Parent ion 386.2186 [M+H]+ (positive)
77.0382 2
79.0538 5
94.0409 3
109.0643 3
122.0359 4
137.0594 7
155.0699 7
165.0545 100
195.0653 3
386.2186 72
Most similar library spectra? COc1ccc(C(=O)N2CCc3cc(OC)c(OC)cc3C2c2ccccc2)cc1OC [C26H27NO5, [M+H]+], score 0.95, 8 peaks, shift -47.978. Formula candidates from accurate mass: C20H27N5O3 (-0.2 ppm), C17H31ClF3N3O (+1.4 ppm), C13H33ClN7O2P (-2.2 ppm), C14H33Cl2N7O (-2.7 ppm), C19H32ClN3O3 (-4.9 ppm); 25 CHNOPSFCl formulas within 5 ppm. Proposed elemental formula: C20H27N5O3. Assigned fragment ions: 165.0545 C9H9O3+, 137.0594 C8H9O2+, 79.0538 C6H7+. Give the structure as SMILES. CCNc1cc(C)nc(N2CCN(C(=O)c3ccc(OC)c(OC)c3)CC2)n1. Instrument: Orbitrap ID-X. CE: stepped or merged NCE 20/45/60.
